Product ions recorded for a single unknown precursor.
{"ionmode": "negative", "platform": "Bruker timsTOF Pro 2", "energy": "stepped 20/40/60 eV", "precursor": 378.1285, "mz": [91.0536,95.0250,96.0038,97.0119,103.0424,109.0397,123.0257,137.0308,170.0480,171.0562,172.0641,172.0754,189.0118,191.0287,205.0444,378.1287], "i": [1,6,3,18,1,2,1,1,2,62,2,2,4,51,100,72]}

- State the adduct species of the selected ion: [M-H]-
- Proposed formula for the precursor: C21H20N3O2S-
- Annotate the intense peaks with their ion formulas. 205.0444 C10H9N2OS-; 191.0287 C9H7N2OS-; 189.0118 C9H5N2OS-
- Give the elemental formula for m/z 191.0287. C9H7N2OS-
- Assign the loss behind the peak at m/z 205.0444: C11H11NO
- Candidate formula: C21H21N3O2S
- IHD? 13
- Elucidated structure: O=C(COc1ncnc2sc3c(c12)CCC3)NC1CCCc2ccccc21
